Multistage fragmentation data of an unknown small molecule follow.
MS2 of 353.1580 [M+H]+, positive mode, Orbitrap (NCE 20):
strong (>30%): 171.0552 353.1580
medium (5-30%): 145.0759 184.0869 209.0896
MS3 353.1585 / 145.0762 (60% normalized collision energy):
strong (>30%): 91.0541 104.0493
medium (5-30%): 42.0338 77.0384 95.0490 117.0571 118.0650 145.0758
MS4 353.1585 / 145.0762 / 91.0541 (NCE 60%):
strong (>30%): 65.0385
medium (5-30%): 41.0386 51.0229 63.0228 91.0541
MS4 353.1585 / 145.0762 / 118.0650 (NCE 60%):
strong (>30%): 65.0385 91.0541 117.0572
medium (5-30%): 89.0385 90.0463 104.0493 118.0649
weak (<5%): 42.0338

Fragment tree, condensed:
C17H20F3N4O+, minus C8H11F3N2O gives C9H9N2+, minus C2H2N2 gives C7H7+
C17H20F3N4O+, minus C8H11F3N2O gives C9H9N2+, minus CHN gives C8H8N+
{"formula": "C17H19F3N4O", "smiles": "O=C(NCC1CCN(CC(F)(F)F)C1)c1cncn1-c1ccccc1"}
